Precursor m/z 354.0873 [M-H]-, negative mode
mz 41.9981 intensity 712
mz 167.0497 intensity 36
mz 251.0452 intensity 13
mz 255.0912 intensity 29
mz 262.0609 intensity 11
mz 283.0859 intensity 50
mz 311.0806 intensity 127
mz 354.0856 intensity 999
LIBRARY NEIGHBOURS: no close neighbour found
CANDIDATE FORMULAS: C12H23FN3O2PS2 (-2.1 ppm), C14H18FN5OS2 (+2.5 ppm), C21H13N3O3 (-3.1 ppm), C9H20ClF2N3O7 (-3.4 ppm), C9H10F5N9O (+4.9 ppm); 50 CHNOPSFCl formulas within 5 ppm
FORMULA: C21H13N3O3
CLASS: Diazanaphthalenes / Benzodiazines
GROUPS: lactam, phenol, benzene ring, pyrimidine
SMILES: n1c2n(c(=O)c3ccccc13)-c1c(O)cccc1C(=O)Nc1ccccc1-2
REPORTED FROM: Malbranchea circinata
INSTRUMENT: Orbitrap ID-X
COLLISION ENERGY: NCE 20/30/60 merged
